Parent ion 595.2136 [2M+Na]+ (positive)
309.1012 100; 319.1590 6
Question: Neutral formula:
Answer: C16H15FN2O2
Question: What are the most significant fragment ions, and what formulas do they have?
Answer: 309.1012 C16H15FN2NaO2+
Question: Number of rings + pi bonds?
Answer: 10
Question: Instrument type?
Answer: Bruker timsTOF Pro 2
Question: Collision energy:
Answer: stepped 20/40/60 eV
Question: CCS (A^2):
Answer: 249.2
